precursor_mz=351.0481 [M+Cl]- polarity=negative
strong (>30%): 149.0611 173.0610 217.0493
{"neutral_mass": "316.0794", "candidate_formulas": "C18H12N4S (+1.4 ppm), C14H17FO5S (+2.0 ppm), C13H16O9 (-2.3 ppm); 33 CHNOPSFCl formulas within 5 ppm", "formula": "C13H16O9", "instrument": "Orbitrap ID-X", "collision_energy": "NCE 45"}
